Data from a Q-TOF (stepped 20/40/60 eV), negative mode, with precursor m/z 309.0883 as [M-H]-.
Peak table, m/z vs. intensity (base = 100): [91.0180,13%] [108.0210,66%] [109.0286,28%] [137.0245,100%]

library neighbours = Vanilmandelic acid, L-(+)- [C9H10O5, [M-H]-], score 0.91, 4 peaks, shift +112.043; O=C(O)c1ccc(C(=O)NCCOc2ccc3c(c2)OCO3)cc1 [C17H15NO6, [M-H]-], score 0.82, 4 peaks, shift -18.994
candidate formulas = C17H14N2O4 (+0.7 ppm), C12H23ClN2OS2 (+5.0 ppm), C8H13F3N8S (+6.4 ppm), C7H13ClF2N10 (-8.2 ppm); 59 CHNOPSFCl formulas within 10 ppm
formula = C17H14N2O4
smiles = N#Cc1cccc(C(=O)NCCOc2ccc3c(c2)OCO3)c1
